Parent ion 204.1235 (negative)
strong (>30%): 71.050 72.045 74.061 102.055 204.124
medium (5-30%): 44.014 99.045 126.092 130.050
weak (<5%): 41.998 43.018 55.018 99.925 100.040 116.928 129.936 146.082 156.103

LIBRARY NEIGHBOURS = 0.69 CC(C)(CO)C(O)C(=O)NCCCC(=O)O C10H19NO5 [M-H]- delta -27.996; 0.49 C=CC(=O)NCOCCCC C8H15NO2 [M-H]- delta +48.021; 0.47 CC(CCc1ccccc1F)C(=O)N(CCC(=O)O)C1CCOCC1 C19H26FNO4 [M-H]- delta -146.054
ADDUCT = [M-H]-
CANDIDATE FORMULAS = C9H19NO4 (-3.1 ppm), C10H20FNS (+3.5 ppm)
FORMULA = C9H19NO4
CLASS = Fatty amides
SMILES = N(CCCO)C(=O)C(O)C(C)(C)CO
INSTRUMENT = Orbitrap ID-X
COLLISION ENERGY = 30% (normalized)
